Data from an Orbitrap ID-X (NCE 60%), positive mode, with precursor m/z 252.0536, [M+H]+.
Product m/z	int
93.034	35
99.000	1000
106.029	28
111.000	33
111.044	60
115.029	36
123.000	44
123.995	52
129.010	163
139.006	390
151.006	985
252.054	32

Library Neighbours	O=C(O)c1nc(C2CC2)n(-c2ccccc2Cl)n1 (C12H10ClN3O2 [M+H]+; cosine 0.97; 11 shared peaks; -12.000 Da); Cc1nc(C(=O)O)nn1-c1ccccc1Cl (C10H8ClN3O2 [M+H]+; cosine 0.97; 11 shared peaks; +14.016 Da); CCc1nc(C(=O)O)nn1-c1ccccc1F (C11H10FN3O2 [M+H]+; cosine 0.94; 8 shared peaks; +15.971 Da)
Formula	C11H10ClN3O2
Smiles	CCc1nc(C(=O)O)nn1-c1ccccc1Cl
Name	1-(2-chlorophenyl)-5-ethyl-1H-1,2,4-triazole-3-carboxylic acid
